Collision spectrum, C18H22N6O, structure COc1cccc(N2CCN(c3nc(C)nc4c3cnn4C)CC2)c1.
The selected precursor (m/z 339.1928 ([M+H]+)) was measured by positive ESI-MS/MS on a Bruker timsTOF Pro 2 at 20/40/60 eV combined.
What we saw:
123.067 / 5 | 147.067 / 26 <C7H7N4+> | 149.082 / 12 <C7H9N4+> | 150.090 / 6 <C9H12NO+> | 163.098 / 7 | 176.095 / 27 <C8H10N5+> | 190.109 / 60 <C9H12N5+> | 216.125 / 19 <C11H14N5+> | 339.194 / 100 <C18H23N6O+>
CCS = 188.4
